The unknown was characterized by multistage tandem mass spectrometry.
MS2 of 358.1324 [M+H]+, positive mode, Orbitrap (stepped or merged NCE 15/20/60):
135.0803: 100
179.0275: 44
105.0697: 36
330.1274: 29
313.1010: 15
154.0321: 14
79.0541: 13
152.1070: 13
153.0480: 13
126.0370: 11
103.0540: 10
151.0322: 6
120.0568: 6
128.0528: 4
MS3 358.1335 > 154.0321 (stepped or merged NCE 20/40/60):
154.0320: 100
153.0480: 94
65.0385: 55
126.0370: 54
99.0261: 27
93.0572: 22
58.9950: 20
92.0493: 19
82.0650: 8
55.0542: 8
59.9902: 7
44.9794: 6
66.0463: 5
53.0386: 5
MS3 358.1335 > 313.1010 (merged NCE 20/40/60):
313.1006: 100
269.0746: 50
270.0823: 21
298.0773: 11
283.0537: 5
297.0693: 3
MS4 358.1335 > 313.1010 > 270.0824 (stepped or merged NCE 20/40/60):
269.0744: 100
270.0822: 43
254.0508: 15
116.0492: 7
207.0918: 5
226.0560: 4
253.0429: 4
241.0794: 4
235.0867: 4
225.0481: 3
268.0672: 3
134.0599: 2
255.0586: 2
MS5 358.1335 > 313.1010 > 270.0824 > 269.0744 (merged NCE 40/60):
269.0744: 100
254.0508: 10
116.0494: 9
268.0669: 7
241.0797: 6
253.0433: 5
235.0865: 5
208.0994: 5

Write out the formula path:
C17H20N5O2S+ -(C10H12N4O)-> C7H8NOS+
{"formula": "C17H19N5O2S", "smiles": "COc1ccc(CCNC(=O)c2c(-n3cnnn3)sc(C)c2C)cc1"}
